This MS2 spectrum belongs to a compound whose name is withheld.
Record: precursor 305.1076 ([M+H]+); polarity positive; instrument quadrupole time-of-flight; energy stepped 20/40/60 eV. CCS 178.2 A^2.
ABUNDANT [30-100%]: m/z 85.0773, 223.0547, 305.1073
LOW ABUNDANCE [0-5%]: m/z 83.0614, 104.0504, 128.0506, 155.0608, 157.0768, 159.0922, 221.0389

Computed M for [M+H]+: 305.1076 - 1.0073 = 304.1003
Accurate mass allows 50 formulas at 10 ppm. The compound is C14H16N4O2S (+3.0 ppm, 9 rings plus double bonds).
Assigned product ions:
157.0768 C10H9N2+, loss of C4H8N2O2S
85.0773 C4H9N2+, loss of C10H8N2O2S
Identified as 2-phenyl-5-(piperazine-1-sulfonyl)pyrimidine (C14H16N4O2S); SMILES: O=S(=O)(c1cnc(-c2ccccc2)nc1)N1CCNCC1
